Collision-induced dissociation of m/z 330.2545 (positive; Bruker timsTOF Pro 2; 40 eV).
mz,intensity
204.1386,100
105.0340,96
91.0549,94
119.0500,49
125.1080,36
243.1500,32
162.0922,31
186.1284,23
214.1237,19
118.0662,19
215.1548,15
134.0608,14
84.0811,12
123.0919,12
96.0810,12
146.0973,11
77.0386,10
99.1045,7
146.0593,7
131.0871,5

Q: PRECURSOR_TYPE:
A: [M+H]+
Q: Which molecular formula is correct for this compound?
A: C20H31N3O
Q: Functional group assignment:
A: amide, secondary amine, tertiary amine, benzene ring, piperidine, pyrrolidine
Q: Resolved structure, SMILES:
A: CCCN(CC)Cc1ccc(C(=O)N2CCCC3CNCC32)cc1
